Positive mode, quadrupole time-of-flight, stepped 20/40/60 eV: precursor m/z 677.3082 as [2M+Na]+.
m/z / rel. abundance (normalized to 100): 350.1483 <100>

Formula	C18H21N3O3
Fragments	350.1483 C18H21N3NaO3+
Rdbe	10
